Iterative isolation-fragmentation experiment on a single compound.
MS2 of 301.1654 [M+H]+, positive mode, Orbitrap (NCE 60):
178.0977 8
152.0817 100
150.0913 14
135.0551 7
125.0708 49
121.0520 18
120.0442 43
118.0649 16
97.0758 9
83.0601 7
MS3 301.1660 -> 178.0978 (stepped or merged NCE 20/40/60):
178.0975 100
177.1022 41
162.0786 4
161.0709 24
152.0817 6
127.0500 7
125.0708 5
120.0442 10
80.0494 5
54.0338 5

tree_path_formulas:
C16H21N4O2+ -(C7H9NO)-> C9H12N3O+
1. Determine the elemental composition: C16H20N4O2
2. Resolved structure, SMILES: COc1ccccc1N1CCN(c2nccn(C)c2=O)CC1
